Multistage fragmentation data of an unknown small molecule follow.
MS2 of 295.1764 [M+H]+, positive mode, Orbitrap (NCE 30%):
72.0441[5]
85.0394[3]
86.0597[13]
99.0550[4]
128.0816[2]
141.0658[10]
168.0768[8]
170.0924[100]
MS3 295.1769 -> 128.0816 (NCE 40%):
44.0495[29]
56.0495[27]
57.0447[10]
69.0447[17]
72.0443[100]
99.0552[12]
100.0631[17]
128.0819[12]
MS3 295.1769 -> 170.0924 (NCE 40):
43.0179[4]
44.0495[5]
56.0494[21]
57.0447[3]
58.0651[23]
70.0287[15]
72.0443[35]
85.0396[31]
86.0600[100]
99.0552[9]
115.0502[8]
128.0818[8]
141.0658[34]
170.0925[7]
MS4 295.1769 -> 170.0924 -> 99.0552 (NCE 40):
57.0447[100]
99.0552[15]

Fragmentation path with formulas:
C14H23N4O3+ -(C9H13NO2)-> C5H10N3O+
C14H23N4O3+ -(C7H11NO)-> C7H12N3O2+ -(C3H5NO)-> C4H7N2O+
Which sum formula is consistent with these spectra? C14H22N4O3. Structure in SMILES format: Cc1nnc(C2CN(C(=O)NCC3CCCC3)CCO2)o1.
